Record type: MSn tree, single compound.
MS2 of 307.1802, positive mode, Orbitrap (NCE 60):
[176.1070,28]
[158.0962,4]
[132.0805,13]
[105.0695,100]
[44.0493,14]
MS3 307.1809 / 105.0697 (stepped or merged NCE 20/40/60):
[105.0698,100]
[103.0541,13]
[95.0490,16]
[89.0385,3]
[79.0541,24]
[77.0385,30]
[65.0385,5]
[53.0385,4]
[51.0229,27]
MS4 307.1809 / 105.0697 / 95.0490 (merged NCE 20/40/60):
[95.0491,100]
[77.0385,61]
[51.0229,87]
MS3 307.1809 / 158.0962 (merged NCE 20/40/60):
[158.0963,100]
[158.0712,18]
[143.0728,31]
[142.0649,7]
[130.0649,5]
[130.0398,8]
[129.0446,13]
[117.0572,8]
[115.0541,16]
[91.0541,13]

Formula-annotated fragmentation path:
C20H23N2O+, minus C12H14N2O gives C8H9+
C20H23N2O+, minus C9H11NO gives C11H12N+
Adduct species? [M+H]+. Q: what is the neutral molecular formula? C20H22N2O. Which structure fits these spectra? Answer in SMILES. Cc1cccc(CC(=O)NCCn2c(C)cc3ccccc32)c1.
